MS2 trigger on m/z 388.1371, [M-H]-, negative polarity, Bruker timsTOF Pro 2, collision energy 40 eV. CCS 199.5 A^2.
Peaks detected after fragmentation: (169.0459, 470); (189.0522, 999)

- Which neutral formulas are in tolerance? C21H21F2NO4 (+1.3 ppm), C14H24N5O6P (-5.3 ppm), C12H29ClN5O3PS (+6.8 ppm); 106 CHNOPSFCl formulas within 10 ppm
- Which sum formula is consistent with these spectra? C21H21F2NO4
- Suggested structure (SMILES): O=C(O)CCN(C(=O)c1ccc(-c2ccc(F)cc2)cc1F)C1CCOCC1
